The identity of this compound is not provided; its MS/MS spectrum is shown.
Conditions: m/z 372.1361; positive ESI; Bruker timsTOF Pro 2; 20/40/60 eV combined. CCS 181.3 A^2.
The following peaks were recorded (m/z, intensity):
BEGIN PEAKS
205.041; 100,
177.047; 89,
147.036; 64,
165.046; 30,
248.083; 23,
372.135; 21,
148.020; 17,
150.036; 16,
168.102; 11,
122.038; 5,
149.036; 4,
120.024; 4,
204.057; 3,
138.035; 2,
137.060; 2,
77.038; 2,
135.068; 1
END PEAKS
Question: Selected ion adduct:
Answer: [M+H]+
Question: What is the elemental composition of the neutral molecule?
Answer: C19H18FN3O4
Question: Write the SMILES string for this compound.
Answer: COc1ccccc1OCCNC(=O)Cn1cnc2cc(F)ccc2c1=O
